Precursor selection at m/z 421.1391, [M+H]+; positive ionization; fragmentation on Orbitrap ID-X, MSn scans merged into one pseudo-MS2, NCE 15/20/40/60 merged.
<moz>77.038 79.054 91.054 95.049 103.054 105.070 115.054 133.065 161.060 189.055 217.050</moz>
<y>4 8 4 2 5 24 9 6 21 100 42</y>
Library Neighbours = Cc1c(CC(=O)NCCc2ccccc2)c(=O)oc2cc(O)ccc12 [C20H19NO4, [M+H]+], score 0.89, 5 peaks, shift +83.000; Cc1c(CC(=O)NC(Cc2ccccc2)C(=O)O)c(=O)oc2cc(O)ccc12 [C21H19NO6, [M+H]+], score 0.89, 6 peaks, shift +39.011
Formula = C23H20N2O6
Precursor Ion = C23H21N2O6+
Smiles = Cc1c(CC(=O)NC(Cc2c[nH]c3ccccc23)C(=O)O)c(=O)oc2cc(O)ccc12
Name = EiM07-20340
